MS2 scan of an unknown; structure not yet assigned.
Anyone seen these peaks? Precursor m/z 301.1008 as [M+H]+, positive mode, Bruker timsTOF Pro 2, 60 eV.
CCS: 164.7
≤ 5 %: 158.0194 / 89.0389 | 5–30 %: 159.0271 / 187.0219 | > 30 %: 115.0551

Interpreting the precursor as [M+H]+ gives M = 301.1008 - 1.0073, i.e. 300.0935 Da.
49 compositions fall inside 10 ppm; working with C16H16N2O2S (+0.9 ppm; RDBE 10).
The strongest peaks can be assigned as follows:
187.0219 C11H7OS+, loss of C5H10N2O
159.0271 C10H7S+, loss of C6H10N2O2
Final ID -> NC(=O)C1CCN(C(=O)c2sccc2-c2ccccc2)C1 | C16H16N2O2S
